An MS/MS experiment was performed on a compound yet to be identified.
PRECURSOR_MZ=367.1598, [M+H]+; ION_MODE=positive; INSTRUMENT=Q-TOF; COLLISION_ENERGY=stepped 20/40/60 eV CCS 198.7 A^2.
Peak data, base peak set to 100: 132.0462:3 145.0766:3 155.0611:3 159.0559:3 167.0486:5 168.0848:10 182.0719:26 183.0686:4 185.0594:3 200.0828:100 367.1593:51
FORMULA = C20H22N4OS
NAME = N-(1-methyl-3-phenyl-1H-pyrazol-4-yl)-4-(thiophen-3-yl)piperidine-1-carboxamide
SMILES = C1CN(C(=O)Nc2cn(C)nc2-c2ccccc2)CCC1c1ccsc1
